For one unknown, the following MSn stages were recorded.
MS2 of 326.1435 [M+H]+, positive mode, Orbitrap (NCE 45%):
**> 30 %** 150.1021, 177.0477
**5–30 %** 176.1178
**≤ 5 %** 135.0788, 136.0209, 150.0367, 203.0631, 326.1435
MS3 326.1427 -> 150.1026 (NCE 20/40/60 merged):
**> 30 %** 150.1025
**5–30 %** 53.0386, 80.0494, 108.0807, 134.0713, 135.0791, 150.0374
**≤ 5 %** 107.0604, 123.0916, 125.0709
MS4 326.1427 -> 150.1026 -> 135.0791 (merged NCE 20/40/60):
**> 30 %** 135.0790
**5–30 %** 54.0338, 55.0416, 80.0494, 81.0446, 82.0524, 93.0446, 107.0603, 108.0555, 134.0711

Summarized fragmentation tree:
C17H20N5S+ -(C9H8N2S)-> C8H12N3+ -(CH3)-> C7H9N3+
formula: C17H19N5S
smiles: c12ccccc1sc(N1CCN(c3ncc(CC)cn3)CC1)n2
